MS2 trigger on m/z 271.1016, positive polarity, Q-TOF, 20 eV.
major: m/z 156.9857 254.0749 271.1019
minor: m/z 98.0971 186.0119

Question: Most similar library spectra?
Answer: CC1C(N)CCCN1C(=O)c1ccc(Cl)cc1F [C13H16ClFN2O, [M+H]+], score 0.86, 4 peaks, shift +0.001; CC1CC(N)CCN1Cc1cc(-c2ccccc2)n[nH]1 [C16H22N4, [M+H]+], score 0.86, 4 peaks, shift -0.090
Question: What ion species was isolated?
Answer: [M+H]+
Question: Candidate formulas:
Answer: C13H16ClFN2O (+3.0 ppm), C12H16FN2O2P (+3.6 ppm), C11H12F2N4O2 (+5.5 ppm); 27 CHNOPSFCl formulas within 10 ppm
Question: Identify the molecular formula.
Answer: C13H16ClFN2O
Question: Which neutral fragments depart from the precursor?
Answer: H3N (ammonia) to 254.0749
Question: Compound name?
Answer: 1-[1-(4-chloro-2-fluorobenzoyl)piperidin-4-yl]methanamine
Question: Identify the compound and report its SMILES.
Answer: NCC1CCN(C(=O)c2ccc(Cl)cc2F)CC1
